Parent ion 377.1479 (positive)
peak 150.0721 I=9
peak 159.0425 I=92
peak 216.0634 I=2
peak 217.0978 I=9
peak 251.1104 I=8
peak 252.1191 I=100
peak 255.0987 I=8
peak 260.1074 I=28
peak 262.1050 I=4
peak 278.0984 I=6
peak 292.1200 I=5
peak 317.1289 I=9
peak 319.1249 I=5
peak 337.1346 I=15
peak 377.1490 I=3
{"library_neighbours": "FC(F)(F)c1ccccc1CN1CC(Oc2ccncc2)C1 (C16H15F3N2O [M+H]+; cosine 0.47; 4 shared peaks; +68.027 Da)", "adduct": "[M+H]+", "candidate_formulas": "C20H19F3N2O2 (+2.0 ppm), C18H24F3O3P (-2.4 ppm), C11H23ClF2N6O4 (-8.3 ppm), C10H23ClF2N8OS (+9.1 ppm); 114 CHNOPSFCl formulas within 10 ppm", "formula": "C20H19F3N2O2", "fragments": "337.1346 C20H18FN2O2+; 317.1289 C20H17N2O2+; 292.1200 C18H16N2O2+; 217.0978 C12H13N2O2+; 159.0425 C8H6F3+", "smiles": "c1(CN(C)C(=O)C(=O)Nc2ccc3c(c2)CCC3)ccccc1C(F)(F)F", "name": "N-(2,3-dihydro-1H-inden-5-yl)-N'-methyl-N'-{[2-(trifluoromethyl)phenyl]methyl}ethanediamide", "instrument": "Bruker timsTOF Pro 2", "collision_energy": "20 eV", "ccs": "183.4"}
